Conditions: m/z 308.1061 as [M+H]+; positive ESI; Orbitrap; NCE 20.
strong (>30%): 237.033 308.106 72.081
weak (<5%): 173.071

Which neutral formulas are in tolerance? C14H17N3O3S (-0.8 ppm), C11H15F2N3O5 (+2.8 ppm), C9H17F4N3O2S (+3.5 ppm); 26 CHNOPSFCl formulas within 5 ppm. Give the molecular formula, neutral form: C14H17N3O3S. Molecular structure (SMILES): O=S(=O)(NCc1ccc(-c2ccco2)nc1)N1CCCC1. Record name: N-((6-(furan-2-yl)pyridin-3-yl)methyl)pyrrolidine-1-sulfonamide.
